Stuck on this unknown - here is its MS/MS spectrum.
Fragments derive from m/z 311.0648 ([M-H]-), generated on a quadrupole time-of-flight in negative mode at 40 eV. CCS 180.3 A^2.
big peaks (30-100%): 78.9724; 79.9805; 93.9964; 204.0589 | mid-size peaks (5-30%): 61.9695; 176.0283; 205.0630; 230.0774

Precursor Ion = C12H15N4O2S2-
Fragments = 93.9964 CH4NO2S-, 79.9805 H2NO2S-, 78.9724 HNO2S-
Formula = C12H16N4O2S2
Groups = sulfonamide, thiophene, pyrimidine
Smiles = NS(=O)(=O)CCNc1ncnc2sc3c(c12)CCCC3
